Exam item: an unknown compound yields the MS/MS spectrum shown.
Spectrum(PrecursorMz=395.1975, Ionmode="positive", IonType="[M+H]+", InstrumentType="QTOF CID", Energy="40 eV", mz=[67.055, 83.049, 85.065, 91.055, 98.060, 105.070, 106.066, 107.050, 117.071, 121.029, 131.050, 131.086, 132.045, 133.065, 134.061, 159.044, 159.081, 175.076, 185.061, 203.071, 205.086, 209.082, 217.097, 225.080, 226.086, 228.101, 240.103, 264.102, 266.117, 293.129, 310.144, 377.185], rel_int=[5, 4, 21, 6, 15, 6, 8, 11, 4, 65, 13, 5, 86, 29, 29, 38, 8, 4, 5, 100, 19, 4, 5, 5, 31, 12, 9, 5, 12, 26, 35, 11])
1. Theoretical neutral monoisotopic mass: 394.1893
2. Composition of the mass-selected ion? C23H27N2O4+
3. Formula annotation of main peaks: 203.071 C12H11O3+; 132.045 C8H6NO+; 121.029 C7H5O2+
4. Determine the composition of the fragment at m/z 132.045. C8H6NO+
5. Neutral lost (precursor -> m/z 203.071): C11H16N2O
6. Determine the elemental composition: C23H26N2O4
7. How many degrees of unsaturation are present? 12
8. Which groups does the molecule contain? amide, lactam, benzene ring
9. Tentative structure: O=C(Nc1cccc(CN2CCCC2=O)c1)c1ccc(OCC2CCCO2)cc1
10. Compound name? 4-[(oxolan-2-yl)methoxy]-N-{3-[(2-oxopyrrolidin-1-yl)methyl]phenyl}benzamide
